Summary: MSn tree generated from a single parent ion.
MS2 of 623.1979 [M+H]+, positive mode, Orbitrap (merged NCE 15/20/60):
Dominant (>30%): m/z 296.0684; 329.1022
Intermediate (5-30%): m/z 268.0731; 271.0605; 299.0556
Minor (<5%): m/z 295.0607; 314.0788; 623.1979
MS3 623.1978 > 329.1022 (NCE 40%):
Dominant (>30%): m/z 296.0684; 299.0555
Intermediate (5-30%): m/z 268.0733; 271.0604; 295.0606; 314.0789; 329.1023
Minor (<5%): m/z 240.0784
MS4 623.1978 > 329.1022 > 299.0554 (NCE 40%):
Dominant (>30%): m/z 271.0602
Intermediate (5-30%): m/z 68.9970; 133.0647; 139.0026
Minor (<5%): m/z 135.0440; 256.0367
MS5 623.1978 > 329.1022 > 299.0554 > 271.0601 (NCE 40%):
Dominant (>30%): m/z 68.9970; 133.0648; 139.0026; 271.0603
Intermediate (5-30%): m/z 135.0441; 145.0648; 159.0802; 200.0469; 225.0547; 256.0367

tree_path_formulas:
C29H35O15+ -(C11H18O9)-> C18H17O6+ -(C2H6)-> C16H11O6+ -(CO)-> C15H11O5+
- Give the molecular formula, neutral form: C29H34O15
- Which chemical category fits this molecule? Phenylpropanoids and polyketides > Isoflavonoids > Isoflavonoid O-glycosides
- Proposed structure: O(C)c1cc(OC2OC(CO)C(O)C(O)C2OC2OCC(O)C(O)C2O)c2c(=O)c(-c3ccc(OC)cc3)coc2c1OC
